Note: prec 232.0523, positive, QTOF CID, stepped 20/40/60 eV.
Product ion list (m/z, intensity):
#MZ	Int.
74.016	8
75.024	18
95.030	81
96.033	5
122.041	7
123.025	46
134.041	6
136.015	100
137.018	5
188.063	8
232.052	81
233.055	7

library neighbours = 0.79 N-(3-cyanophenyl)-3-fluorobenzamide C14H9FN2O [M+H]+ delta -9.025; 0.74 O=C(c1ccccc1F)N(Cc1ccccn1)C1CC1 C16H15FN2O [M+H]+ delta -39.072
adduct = [M+H-CH3OH]+
formula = C12H10FN3O3
neutral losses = CO2 (carbon dioxide) to 188.063
groups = ester, amide, methoxy, benzene ring, pyrazole, aryl fluoride
name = methyl 4-(3-fluorobenzamido)-1H-pyrazole-3-carboxylate
smiles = COC(=O)c1n[nH]cc1NC(=O)c1cccc(F)c1
